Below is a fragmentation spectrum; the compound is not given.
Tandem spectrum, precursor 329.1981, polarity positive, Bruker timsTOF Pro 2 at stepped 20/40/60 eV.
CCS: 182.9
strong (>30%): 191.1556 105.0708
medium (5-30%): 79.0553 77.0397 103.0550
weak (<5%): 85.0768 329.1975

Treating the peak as [M+H]+ leaves a neutral of 329.1981 - 1.0073 = 328.1908 Da.
29 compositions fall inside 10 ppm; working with C18H24N4O2 (+2.7 ppm; RDBE 9).
Annotated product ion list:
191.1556 C12H19N2+, loss of C6H6N2O2
105.0708 C8H9+, loss of C10H16N4O2
103.0550 C8H7+, loss of C10H18N4O2
79.0553 C6H7+, loss of C12H18N4O2
77.0397 C6H5+, loss of C12H20N4O2; phenyl
So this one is N-(3,5-dimethyl-1,2-oxazol-4-yl)-4-[(3-methylphenyl)methyl]piperazine-1-carboxamide, C18H24N4O2, with SMILES Cc1cccc(CN2CCN(C(=O)Nc3c(C)noc3C)CC2)c1.
